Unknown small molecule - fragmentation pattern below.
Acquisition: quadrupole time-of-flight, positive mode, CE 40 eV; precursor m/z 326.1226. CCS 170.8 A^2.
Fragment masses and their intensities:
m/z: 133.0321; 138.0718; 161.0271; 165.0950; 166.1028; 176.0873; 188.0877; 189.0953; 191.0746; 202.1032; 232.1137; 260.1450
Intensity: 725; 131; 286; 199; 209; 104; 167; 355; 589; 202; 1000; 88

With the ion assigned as [M+H]+, the free molecule has mass 326.1226 - 1.0073 = 325.1153.
Formula: C16H20FNO3S, +1.6 ppm, RDBE 7 (one of 49 candidates at 10 ppm).
Going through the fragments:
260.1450 C16H19FNO+, loss of H2O2S
232.1137 C14H15FNO+, loss of C2H6O2S
202.1032 C13H13FN+, loss of C3H8O3S
188.0877 C12H11FN+, loss of C4H10O3S
176.0873 C11H11FN+, loss of C5H10O3S
166.1028 C10H13FN+, loss of C6H8O3S
161.0271 C6H9O3S+, loss of C10H12FN
138.0718 C8H9FN+, loss of C8H12O3S
133.0321 C5H9O2S+, loss of C11H12FNO
Our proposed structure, Cc1ccc(F)c2c1N(C(=O)CC1CCS(=O)(=O)C1)CCC2, matches the formula C16H20FNO3S.
